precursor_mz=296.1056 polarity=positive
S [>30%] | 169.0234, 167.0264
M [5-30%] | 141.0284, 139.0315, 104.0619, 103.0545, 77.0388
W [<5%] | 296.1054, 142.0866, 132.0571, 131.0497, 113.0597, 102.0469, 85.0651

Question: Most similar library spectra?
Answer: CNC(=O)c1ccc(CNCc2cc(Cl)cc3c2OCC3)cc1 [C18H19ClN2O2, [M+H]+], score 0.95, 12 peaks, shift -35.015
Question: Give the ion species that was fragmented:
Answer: [M+H]+
Question: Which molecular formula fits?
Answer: C15H18ClNO3
Question: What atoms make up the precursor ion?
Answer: C15H19ClNO3+
Question: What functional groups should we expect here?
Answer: amide; benzene ring; aryl chloride
Question: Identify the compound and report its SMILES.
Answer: C1COc2c1cc(Cl)cc2CNC(=O)C1CCCOC1
Question: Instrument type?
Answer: Bruker timsTOF Pro 2
Question: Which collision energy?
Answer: 20/40/60 eV combined
Question: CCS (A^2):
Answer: 167.4
